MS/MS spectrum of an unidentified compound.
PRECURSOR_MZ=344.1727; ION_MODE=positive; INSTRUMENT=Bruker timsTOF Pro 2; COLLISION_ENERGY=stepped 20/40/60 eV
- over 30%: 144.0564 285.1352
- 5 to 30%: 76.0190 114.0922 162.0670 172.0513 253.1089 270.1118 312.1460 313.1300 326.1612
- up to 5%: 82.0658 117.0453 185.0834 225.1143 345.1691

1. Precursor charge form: [M+H]+
2. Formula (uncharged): C17H21N5O3
3. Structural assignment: CNC(=O)C1(COC)CCCN1C(=O)c1cc(-n2cccn2)ccn1
4. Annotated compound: 2-(methoxymethyl)-N-methyl-1-[4-(1H-pyrazol-1-yl)pyridine-2-carbonyl]pyrrolidine-2-carboxamide
